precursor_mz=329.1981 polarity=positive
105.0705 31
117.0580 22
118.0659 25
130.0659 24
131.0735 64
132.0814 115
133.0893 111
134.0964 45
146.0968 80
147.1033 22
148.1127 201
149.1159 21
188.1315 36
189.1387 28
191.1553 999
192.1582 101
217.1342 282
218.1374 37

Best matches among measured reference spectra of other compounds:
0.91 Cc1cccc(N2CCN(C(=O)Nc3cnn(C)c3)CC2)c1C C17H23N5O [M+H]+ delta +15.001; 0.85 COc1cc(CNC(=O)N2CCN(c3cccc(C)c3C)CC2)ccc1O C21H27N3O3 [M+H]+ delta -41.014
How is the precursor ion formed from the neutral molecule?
[M+H]+
Neutral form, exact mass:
328.1899
Based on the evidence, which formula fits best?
C18H24N4O2
Canonical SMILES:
Cc1cc(CNC(=O)N2CCN(c3cccc(C)c3C)CC2)no1
Which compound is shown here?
4-(2,3-dimethylphenyl)-N-[(5-methyl-1,2-oxazol-3-yl)methyl]piperazine-1-carboxamide
Instrument:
Bruker timsTOF Pro 2
Collision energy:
20/40/60 eV combined
CCS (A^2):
173.2
